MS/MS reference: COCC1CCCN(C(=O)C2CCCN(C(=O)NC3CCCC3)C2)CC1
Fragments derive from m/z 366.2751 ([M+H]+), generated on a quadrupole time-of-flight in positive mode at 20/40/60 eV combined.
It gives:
less abundant, 5-30%: 226.181 [C13H24NO2+], 223.144 [C12H19N2O2+], 156.139 [C9H18NO+], 144.139 [C8H18NO+], 138.092 [C8H12NO+], 112.113 [C7H14N+], 102.055, 84.081 [C5H10N+]. abundant, >30%: 366.276 [C20H36N3O3+], 281.186 [C15H25N2O3+], 255.207 [C14H27N2O2+], 170.118 [C9H16NO2+].
Collision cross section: 197.6
